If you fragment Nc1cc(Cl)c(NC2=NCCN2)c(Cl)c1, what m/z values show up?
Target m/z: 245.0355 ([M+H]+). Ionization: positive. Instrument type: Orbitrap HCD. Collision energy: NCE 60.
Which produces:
strong (>30%): 44.0495 174.0901 174.9825
medium (5-30%): 146.0713 147.0791 147.9715 167.0246 173.0822 175.0979 181.0276 199.9777 209.0588
